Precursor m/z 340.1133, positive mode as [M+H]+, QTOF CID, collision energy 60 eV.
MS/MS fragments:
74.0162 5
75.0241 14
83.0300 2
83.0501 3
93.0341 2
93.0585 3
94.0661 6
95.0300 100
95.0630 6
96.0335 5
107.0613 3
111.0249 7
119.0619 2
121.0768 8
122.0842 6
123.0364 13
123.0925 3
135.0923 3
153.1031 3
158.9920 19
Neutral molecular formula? C15H18FN3O3S
Predicted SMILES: Cn1cc(C2OCCC2CNS(=O)(=O)c2ccccc2F)cn1
